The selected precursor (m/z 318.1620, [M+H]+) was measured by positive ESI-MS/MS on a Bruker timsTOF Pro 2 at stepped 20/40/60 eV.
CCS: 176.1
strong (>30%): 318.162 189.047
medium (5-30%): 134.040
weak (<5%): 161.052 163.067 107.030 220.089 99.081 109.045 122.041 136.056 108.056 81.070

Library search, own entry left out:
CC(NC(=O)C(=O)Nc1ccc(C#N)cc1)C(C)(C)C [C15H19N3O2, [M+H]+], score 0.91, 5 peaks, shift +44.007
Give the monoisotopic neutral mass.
317.1540
Formula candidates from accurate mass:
C17H20FN3O2 (+2.4 ppm), C11H22F3N3O4 (-4.8 ppm), C10H25F2N5S2 (+8.8 ppm), C15H28NO2PS (-9.8 ppm), C10H25FN3O5P (+9.9 ppm); 31 CHNOPSFCl formulas within 10 ppm
Neutral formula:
C17H20FN3O2
Connectivity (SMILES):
CN(CC1CCOCC1)C(=O)c1cncn1-c1ccc(F)cc1
